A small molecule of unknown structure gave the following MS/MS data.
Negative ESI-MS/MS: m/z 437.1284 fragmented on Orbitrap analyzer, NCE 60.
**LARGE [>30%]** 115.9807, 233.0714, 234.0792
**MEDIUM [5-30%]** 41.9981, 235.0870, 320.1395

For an [M-H]- ion, the uncharged species has mass 437.1284 + 1.0073 = 438.1357 Da.
Mass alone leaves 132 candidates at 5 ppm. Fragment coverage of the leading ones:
C12H20F2N10O4S -0.2 ppm, 100%
C14H23F5N4O4S -0.8 ppm, 100%
C17H23ClN8O2S +0.8 ppm, 100%
C22H22N4O4S -1.1 ppm, 100%
C19H20F2N4O6 +1.3 ppm, 100%
Candidates C22H22N4O4S and C19H20F2N4O6 share identical fragment coverage; final call C22H22N4O4S (-1.1 ppm, RDBE 14).
Fragment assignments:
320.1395 C19H18N3O2-, loss of C3H3NO2S
115.9807 C3H2NO2S-, loss of C19H19N3O2
41.9981 CNO-, loss of C21H21N3O3S; cyanate
With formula C22H22N4O4S, the structure that explains the spectrum is O=C1Nc2ccc(CN3C(=O)CSC3=O)cc2C1=Cc1cc(CN2CCOCC2)c[nH]1.
Note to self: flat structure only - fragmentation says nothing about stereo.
